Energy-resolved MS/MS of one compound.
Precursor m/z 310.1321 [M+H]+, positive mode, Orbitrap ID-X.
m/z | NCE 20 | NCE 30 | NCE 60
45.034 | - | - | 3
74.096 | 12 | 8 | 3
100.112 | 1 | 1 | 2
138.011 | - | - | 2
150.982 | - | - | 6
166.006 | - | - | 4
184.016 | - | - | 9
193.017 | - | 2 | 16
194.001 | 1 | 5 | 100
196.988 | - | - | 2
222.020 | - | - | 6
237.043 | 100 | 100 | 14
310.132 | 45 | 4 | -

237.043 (C11H10ClN2O2+) is most intense at low collision energy but is overtaken by 194.001 (C9H5ClNO2+) at high collision energy.
Question: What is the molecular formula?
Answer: C15H20ClN3O2
Question: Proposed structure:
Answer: CCN(CC)CCNC(=O)c1cc(C#N)c(Cl)cc1OC
